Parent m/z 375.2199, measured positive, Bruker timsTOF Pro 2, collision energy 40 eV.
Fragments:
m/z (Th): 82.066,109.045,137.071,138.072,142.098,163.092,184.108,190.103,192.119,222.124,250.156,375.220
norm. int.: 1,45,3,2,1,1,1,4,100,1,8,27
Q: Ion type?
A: [M+H]+
Q: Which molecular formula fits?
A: C20H27FN4O2
Q: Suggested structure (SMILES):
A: CC(=O)N1CCC2C(C1)NC(=O)N2C1CCN(Cc2cccc(F)c2)CC1
Q: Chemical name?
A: 5-acetyl-1-{1-[(3-fluorophenyl)methyl]piperidin-4-yl}-octahydro-1H-imidazo[4,5-c]pyridin-2-one
